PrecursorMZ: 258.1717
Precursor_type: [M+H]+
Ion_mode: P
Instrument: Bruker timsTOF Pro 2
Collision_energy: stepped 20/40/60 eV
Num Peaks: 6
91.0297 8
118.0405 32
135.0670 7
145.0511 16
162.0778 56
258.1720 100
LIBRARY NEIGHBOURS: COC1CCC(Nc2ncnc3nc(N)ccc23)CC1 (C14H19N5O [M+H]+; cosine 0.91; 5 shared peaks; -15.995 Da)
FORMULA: C14H19N5
PRECURSOR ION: C14H20N5+
FRAGMENTS: 162.0778 C7H8N5+; 145.0511 C7H5N4+
SMILES: c1cc2c(NC3CCC(C)CC3)ncnc2nc1N
NAME: N4-(4-methylcyclohexyl)pyrido[2,3-d]pyrimidine-4,7-diamine
